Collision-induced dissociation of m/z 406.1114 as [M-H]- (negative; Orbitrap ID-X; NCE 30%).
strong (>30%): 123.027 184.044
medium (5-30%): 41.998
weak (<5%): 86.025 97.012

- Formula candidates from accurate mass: C23H21NO4S (-1.1 ppm), C18H21F4NO3S (+2.1 ppm), C10H20F3N7O5S (-2.9 ppm); 84 CHNOPSFCl formulas within 5 ppm
- Provide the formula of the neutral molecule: C23H21NO4S
- What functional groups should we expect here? carboxylic acid; carbamate; benzene ring; thiophene
- Canonical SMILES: C(CC(=O)O)(Cc1cccs1)NC(=O)OCC1c2ccccc2-c2ccccc21
